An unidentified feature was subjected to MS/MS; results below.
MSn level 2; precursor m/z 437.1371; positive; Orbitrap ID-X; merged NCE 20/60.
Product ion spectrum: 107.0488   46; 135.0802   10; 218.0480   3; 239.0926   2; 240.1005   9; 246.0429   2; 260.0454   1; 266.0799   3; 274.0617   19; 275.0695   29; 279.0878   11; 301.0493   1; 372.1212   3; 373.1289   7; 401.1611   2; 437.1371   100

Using [M+H]+, the arithmetic 437.1371 - 1.0073 gives 436.1298 Da for M.
Of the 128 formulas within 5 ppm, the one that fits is C23H21ClN4O3 (-0.9 ppm, RDBE 15).
Fragment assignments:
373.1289 C21H17N4O3+, loss of C2H5Cl
372.1212 C21H16N4O3+, loss of C2H6Cl
279.0878 C15H11N4O2+, loss of C8H11ClO
275.0695 C13H12ClN4O+, loss of C10H10O2
135.0802 C9H11O+, loss of C14H11ClN4O2
107.0488 C7H7O+, loss of C16H15ClN4O2; hydroxybenzyl
Everything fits CCOc1ccc(CC(=O)Nc2cc(-c3cn4nc(OC)ccc4n3)ccc2Cl)cc1, a C23H21ClN4O3 molecule.
